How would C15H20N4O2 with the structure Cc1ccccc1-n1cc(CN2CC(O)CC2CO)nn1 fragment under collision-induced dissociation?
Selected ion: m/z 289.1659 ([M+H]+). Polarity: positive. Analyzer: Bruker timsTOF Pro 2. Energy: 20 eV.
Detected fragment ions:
Product m/z	Intensity [%]
100.076	30
118.086	21
130.087	45
144.081	100
154.087	25
261.160	67
289.166	98
CCS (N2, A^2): 172.3
